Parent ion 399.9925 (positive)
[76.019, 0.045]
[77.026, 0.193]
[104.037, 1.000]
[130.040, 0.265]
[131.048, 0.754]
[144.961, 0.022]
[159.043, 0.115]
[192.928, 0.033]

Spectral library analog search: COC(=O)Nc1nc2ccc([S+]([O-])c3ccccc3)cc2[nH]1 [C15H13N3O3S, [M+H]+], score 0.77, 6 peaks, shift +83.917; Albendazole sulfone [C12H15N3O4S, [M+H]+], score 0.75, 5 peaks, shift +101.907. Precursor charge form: [M+H]+. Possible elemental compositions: C15H8Cl2F5NO2 (0.0 ppm), C15H11Cl2N3O4S (+1.2 ppm), C13H6F5NO6S (+4.1 ppm), C10H5ClF3N5O7 (+5.7 ppm), C13H10Cl2F3N3O2S (+7.4 ppm); 195 CHNOPSFCl formulas within 10 ppm. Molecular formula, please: C15H11Cl2N3O4S. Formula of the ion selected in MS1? C15H12Cl2N3O4S+. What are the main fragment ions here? 192.928 C6H3Cl2OS+; 130.040 C7H4N3+. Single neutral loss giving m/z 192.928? C9H9N3O3. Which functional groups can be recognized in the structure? ester, methoxy, aniline nitrogen, sulfonamide, benzene ring, pyrazole, aryl chloride. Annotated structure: Clc1cc(S(=O)(=O)Nc2ccc3[nH]nc(C(=O)OC)c3c2)ccc1Cl. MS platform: Bruker timsTOF Pro 2. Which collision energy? 60 eV. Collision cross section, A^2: 190.1.
